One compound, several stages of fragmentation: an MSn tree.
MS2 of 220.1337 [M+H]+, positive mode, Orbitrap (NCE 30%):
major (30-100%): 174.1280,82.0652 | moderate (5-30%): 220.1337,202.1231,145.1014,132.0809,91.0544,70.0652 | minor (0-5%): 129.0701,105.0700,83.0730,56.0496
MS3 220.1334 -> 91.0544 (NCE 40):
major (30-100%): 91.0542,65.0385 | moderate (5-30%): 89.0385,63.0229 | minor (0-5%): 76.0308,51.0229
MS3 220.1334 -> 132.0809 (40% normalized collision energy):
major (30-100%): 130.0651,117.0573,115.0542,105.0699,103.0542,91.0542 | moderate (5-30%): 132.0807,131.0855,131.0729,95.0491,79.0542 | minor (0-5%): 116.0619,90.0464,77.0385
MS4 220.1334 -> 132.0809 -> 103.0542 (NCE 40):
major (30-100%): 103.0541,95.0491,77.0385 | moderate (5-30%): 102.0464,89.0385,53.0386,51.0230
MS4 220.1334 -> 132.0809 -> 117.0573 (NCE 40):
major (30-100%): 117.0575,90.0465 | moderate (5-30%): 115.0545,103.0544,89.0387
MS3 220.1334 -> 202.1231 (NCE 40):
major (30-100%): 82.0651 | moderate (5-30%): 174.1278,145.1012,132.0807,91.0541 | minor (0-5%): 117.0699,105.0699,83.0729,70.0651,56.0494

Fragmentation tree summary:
C13H18NO2+ -(C6H11NO2)-> C7H7+
C13H18NO2+ -(H2O)-> C13H16NO+
Question: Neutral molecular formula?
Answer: C13H17NO2
Question: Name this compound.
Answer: a-Phenyl-4-piperidineacetic acid
Question: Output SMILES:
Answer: O=C(O)C(c1ccccc1)C1CCNCC1
